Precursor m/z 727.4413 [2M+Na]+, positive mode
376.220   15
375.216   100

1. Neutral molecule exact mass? 352.2263
2. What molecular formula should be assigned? C21H28N4O
3. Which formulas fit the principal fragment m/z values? 375.216 C21H28N4NaO+
4. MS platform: Bruker timsTOF Pro 2
5. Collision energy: 40 eV
6. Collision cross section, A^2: 282.6
